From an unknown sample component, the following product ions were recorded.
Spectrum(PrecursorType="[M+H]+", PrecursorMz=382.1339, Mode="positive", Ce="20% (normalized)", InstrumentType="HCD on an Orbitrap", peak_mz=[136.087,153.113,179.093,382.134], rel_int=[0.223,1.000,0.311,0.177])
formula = C16H20FN5O3S
smiles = CCS(=O)(=O)c1cc(F)ccc1NC(=O)NC1CCCn2nc(C)nc21
